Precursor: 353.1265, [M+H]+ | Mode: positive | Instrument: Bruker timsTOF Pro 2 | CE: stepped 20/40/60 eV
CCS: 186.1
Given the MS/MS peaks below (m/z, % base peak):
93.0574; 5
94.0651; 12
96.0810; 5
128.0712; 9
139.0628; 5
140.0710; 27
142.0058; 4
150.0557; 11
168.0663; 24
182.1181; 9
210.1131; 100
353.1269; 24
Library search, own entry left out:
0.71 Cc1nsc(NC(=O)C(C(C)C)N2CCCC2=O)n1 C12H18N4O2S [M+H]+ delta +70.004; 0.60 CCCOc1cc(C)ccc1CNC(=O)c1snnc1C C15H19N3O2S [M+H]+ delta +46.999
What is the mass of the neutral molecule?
352.1190
Formula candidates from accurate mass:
C17H21ClN2O4 (+0.7 ppm), C11H21F4N2O4P (+4.9 ppm), C14H25ClN2O4S (-8.9 ppm); 88 CHNOPSFCl formulas within 10 ppm
Composition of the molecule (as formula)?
C17H21ClN2O4
Which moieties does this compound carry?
lactone, amide, phenol, tertiary amine, benzene ring, piperidine, aryl chloride
Q: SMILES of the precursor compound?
CC1CC(N2CCC(C(=O)Nc3cc(Cl)ccc3O)CC2)C(=O)O1
